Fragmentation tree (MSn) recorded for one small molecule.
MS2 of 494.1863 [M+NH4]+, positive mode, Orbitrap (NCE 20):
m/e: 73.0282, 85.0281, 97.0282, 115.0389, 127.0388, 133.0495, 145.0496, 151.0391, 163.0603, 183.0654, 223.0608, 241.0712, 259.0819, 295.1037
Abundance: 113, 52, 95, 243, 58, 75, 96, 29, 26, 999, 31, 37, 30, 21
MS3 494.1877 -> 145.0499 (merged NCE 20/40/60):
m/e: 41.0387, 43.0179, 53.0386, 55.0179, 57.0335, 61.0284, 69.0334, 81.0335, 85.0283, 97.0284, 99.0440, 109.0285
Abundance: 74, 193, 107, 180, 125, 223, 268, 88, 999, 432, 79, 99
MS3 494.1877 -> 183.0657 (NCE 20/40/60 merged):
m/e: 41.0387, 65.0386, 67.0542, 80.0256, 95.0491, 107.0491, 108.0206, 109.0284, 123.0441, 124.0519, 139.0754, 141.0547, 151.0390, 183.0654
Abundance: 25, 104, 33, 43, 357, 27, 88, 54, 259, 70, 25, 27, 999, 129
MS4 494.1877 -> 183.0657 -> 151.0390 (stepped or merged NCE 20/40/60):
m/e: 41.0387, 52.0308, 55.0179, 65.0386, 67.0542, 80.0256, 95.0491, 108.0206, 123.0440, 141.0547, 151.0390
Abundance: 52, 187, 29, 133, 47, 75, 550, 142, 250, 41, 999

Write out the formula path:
C20H32NO13+ -(C14H23NO9)-> C6H9O4+
C20H32NO13+ -(C11H21NO9)-> C9H11O4+ -(CH4O)-> C8H7O3+
formula: C20H28O13
smiles: c1cc(OC)cc(OC2OC(COC3OCC(O)C(O)C3O)C(O)C(O)C2O)c1C(=O)OC
name: Primeverin
